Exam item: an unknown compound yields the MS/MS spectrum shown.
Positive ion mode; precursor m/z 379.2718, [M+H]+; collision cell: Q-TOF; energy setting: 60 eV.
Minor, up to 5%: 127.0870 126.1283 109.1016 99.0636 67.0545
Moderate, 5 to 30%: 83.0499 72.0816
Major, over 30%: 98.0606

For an [M+H]+ ion, the uncharged species has mass 379.2718 - 1.0073 = 378.2645 Da.
Accurate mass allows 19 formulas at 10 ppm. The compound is C20H34N4O3 (+3.8 ppm, 6 rings plus double bonds).
Product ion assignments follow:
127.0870 C6H11N2O+, loss of C14H24N2O2
109.1016 C8H13+, loss of C12H22N4O3
98.0606 C5H8NO+, loss of C15H27N3O2
83.0499 C5H7O+, loss of C15H28N4O2
72.0816 C4H10N+, loss of C16H25N3O3
Substructures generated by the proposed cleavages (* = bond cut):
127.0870 *CNC(=O)N1CCCC1
109.1016 *CC1CCC(C*)CC1
83.0499 *C(=O)C1CC1C
72.0816 *N1CCCC1
The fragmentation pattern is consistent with CC1CC1C(=O)NCC1CCC(CNC(=O)CNC(=O)N2CCCC2)CC1, formula C20H34N4O3.
